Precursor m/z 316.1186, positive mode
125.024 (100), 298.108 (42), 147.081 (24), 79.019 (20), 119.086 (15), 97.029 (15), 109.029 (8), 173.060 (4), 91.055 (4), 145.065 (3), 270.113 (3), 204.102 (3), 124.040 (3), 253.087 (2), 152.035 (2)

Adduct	[M+H]+
Candidate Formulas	C18H21NS2 (-0.7 ppm), C17H17NO5 (+2.1 ppm), C10H20ClF2N5S (+5.5 ppm); 44 CHNOPSFCl formulas within 10 ppm
Formula	C17H17NO5
Fragments	298.108 C17H16NO4+, 147.081 C10H11O+, 125.024 C6H5O3+, 119.086 C9H11+, 79.019 C5H3O+
Diagnostic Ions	91.055 = benzyl/tropylium
Smiles	C1(C(=O)NCc2ccc(C(=O)O)o2)Cc2cc(C)c(C)cc2O1
Instrument	Bruker timsTOF Pro 2
Collision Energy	stepped 20/40/60 eV
Ccs	177.0
